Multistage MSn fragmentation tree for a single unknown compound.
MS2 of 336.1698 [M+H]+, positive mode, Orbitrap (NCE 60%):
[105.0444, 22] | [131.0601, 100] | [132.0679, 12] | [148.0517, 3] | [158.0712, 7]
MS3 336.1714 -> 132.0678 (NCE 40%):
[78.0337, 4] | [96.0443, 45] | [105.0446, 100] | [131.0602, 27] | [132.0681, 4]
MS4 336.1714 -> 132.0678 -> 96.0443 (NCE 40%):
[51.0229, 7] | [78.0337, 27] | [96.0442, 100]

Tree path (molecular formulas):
C20H22N3O2+ -(C12H14NO2)-> C8H8N2+
{"formula": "C20H21N3O2", "smiles": "O=C(Nc1cccc(OCc2cn3ccccc3n2)c1)C1CCCC1"}
